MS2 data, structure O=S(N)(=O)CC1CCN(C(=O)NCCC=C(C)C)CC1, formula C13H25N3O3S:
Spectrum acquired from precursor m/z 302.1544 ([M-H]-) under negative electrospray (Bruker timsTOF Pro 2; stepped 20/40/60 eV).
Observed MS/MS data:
ProductMz	Relative	ion
177.070	100	C6H13N2O2S-
78.973	23	HNO2S-
79.981	13	H2NO2S-
CCS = 181.7
